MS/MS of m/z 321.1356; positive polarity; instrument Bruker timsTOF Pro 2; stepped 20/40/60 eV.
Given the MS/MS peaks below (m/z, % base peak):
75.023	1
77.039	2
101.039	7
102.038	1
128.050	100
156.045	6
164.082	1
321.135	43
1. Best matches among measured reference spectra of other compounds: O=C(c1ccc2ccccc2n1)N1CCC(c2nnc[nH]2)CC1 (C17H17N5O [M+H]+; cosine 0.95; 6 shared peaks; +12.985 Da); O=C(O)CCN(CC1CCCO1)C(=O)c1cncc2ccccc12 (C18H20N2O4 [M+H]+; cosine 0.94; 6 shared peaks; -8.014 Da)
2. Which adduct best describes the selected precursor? [M+H]+
3. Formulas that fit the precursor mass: C12H22Cl2N6 (+0.1 ppm), C11H22F2O8 (+0.2 ppm), C16H21N2O3P (-2.0 ppm), C18H16N4O2 (+3.1 ppm); 51 CHNOPSFCl formulas within 10 ppm
4. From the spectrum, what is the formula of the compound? C18H16N4O2
5. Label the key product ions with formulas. 156.045 C10H6NO+; 128.050 C9H6N+
6. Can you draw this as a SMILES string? Cn1cnc2c(c1=O)CCN(C(=O)c1ccc3ccccc3n1)C2
